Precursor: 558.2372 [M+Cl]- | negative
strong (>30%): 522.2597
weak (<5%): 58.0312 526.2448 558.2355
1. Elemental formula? C30H33N7O2
2. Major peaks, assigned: 522.2597 C30H32N7O2-
3. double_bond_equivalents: 18
4. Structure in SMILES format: C=CC(=O)N1CCCC(n2nc(-c3cccc(C(=O)Nc4ccc(C(C)C)c(C)c4)c3)c3c(N)ncnc32)C1
5. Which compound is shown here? Discontinued See A191400
6. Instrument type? Orbitrap ID-X
7. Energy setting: NCE 15%
